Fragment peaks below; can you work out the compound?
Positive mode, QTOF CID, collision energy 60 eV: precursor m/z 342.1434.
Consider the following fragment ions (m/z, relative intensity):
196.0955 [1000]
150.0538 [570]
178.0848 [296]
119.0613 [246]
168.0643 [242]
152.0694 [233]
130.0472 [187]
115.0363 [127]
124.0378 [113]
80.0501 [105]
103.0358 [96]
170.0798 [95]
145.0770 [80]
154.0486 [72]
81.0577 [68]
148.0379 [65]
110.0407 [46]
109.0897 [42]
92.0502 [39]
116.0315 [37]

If [M+H]+ is correct, the neutral compound is 342.1434 - 1.0073 = 341.1361 Da.
Taking C16H18F3N3O2 from the 55 candidates at 10 ppm (+3.0 ppm error, RDBE 8).
Breaking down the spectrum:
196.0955 C8H13F3NO+, loss of C8H6N2O
178.0848 C8H11F3N+, loss of C8H8N2O2
168.0643 C6H9F3NO+, loss of C10H10N2O
124.0378 C4H5F3N+, loss of C12H14N2O2
115.0363 C3H6F3O+, loss of C13H13N3O
Assign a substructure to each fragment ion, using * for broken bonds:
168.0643 *N1CCCC(O)(C(F)(F)F)C1
Structure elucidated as CC(C(=O)N1CCCC(O)(C(F)(F)F)C1)n1cnc2ccccc21; its formula is C16H18F3N3O2.
